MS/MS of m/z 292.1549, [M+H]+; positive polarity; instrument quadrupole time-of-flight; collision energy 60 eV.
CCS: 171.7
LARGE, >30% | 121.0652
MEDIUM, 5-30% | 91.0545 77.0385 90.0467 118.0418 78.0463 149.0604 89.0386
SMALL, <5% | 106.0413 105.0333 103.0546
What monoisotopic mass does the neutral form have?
291.1471
What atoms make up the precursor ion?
C16H22NO4+
Can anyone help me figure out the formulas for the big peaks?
121.0652 C8H9O+, 118.0418 C8H6O+, 91.0545 C7H7+, 90.0467 C7H6+, 77.0385 C6H5+
What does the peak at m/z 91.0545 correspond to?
C7H7+
The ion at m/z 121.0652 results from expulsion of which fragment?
C8H13NO3
Diagnostic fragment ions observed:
91.0545 = benzyl/tropylium, 77.0385 = phenyl
Proposed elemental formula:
C16H21NO4
Anyone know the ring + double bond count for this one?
7
Functional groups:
ester, amide, methoxy, benzene ring
Best-matching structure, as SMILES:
COC(=O)c1ccc(CN(C)C(=O)C2CCOCC2)cc1
